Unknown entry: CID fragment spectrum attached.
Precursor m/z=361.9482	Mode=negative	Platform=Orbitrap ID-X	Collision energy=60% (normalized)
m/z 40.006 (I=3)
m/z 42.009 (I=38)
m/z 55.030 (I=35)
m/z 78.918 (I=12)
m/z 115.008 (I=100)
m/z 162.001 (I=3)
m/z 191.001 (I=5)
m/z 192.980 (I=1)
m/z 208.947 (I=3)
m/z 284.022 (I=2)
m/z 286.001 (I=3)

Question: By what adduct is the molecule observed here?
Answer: [M+Cl]-
Question: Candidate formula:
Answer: C10H10BrN5OS
Question: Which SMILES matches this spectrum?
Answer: n1(C)nnnc1SCC(=O)Nc1cccc(Br)c1
Question: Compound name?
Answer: N-(3-bromophenyl)-2-[(1-methyl-1H-tetraazol-5-yl)sulfanyl]acetamide
